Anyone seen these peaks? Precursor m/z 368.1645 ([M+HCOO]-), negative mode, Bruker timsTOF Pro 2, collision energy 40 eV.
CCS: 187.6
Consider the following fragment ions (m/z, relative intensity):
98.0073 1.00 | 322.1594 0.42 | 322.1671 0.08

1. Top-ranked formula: C16H25N3O2S
2. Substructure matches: amide; tertiary amine; piperidine
3. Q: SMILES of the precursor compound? C1CC(CNC(=O)c2csnc2C)(N2CCCCC2)CCO1
